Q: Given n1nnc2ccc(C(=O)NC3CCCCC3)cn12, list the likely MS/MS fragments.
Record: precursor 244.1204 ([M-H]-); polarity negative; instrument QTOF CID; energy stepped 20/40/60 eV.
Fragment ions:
tall, 30-100%: 91.0305	119.0366 [C5H3N4-]	244.1212 [C12H14N5O-]. medium, 5-30%: 216.1152. short, 0-5%: 134.0377.
